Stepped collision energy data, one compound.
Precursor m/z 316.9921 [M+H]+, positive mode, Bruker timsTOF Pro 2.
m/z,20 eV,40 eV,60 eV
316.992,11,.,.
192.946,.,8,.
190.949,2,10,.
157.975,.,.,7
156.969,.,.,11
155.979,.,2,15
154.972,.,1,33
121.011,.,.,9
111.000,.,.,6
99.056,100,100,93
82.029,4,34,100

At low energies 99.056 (C4H7N2O+) dominates the spectrum; 82.029 (C4H4NO+) does so at high energies.
Which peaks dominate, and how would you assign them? 190.949 C7H5Cl2S+, 155.979 C7H5ClS+, 154.972 C7H4ClS+, 99.056 C4H7N2O+, 82.029 C4H4NO+
Predicted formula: C12H10Cl2N2O2S
Inferred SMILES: S(CC(=O)Nc1cc(C)no1)c1c(Cl)cccc1Cl
What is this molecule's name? 2-[(2,6-dichlorophenyl)sulfanyl]-N-(3-methyl-1,2-oxazol-5-yl)acetamide
